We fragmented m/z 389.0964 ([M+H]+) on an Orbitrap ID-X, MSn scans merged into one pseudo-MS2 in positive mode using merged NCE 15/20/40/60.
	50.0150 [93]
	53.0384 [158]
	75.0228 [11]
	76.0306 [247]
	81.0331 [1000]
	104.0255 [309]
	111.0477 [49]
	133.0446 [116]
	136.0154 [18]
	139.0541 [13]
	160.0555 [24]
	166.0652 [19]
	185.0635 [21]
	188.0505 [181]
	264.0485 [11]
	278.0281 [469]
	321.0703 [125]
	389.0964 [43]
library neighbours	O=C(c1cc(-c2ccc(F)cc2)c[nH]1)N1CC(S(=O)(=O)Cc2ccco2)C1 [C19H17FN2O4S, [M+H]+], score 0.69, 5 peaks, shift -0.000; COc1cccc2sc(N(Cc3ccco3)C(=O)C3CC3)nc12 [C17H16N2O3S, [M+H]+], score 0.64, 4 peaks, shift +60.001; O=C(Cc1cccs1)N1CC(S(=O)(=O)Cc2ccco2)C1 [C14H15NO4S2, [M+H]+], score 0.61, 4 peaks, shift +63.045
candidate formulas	C19H17FN2O4S (-0.5 ppm), C12H20ClF2N4O4P (+3.2 ppm), C11H17Cl2F3N8 (-3.6 ppm); 97 CHNOPSFCl formulas within 5 ppm
formula	C19H17FN2O4S
precursor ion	C19H18FN2O4S+
fragments	278.0281 C13H9FNO3S+; 104.0255 C7H4O+; 81.0331 C5H5O+
rdbe	12
groups	amide, aniline nitrogen, sulfonamide, benzene ring, furan, aryl fluoride
smiles	N(C)(Cc1ccco1)C(=O)c1cccc(S(=O)(=O)Nc2ccccc2F)c1
